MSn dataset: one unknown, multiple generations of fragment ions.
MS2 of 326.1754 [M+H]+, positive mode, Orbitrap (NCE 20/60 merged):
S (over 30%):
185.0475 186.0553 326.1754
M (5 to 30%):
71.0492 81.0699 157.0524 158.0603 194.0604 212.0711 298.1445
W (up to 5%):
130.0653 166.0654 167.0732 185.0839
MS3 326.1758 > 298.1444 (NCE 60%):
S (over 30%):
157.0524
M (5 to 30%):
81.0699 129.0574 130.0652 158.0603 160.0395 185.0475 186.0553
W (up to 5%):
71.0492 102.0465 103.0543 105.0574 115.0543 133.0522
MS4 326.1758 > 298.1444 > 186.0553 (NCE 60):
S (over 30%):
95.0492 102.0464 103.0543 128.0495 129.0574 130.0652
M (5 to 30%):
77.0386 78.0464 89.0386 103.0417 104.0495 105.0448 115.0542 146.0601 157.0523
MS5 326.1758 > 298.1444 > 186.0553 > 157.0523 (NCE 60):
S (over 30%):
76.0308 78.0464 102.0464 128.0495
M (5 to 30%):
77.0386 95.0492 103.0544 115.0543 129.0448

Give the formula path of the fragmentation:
C20H24NO3+ -(C2H4)-> C18H20NO3+ -(C7H12O)-> C11H8NO2+ -(CHO)-> C10H7NO+
1. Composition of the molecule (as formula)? C20H23NO3
2. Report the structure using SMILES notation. COC1CCC(C(=O)c2ccc3nc4c(cc3c2)CCCO4)CC1
